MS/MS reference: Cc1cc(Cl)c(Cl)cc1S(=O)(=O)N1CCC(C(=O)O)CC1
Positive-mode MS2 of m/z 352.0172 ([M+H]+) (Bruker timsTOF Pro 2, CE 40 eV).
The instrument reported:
tall (>30%): m/z 158.976 [C7H5Cl2+]
medium (5-30%): m/z 222.938 [C7H5Cl2O2S+], 84.080 [C5H10N+], 186.984
short (<5%): m/z 124.007
